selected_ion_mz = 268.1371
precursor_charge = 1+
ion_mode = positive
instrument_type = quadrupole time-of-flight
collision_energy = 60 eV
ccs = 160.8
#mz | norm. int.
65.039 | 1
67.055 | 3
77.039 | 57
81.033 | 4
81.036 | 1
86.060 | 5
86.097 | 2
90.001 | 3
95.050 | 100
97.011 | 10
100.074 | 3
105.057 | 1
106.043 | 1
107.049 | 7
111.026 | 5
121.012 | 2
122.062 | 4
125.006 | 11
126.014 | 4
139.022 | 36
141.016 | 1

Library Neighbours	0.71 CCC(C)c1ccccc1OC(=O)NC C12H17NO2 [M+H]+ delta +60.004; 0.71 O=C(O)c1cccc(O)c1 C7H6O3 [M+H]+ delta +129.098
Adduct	[M+H]+
Formula	C14H21NO2S
Precursor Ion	C14H22NO2S+
Smiles	C(=O)(CSc1ccc(O)cc1)N(C(C)C)C(C)C
